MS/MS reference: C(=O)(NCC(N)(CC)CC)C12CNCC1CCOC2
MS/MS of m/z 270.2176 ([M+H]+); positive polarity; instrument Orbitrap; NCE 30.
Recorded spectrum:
55.054 3 = C4H7+;
82.065 6 = C5H8N+;
83.085 3 = C6H11+;
97.065 5 = C6H9O+;
100.112 10 = C6H14N+;
112.112 14 = C7H14N+;
125.060 4 = C7H9O2+;
126.091 34 = C7H12NO+;
153.102 6 = C8H13N2O+;
154.086 59 = C8H12NO2+;
171.113 18 = C8H15N2O2+;
224.165 2 = C13H22NO2+;
235.181 11 = C14H23N2O+;
252.207 41 = C14H26N3O+;
253.191 100 = C14H25N2O2+;
270.218 7 = C14H28N3O2+
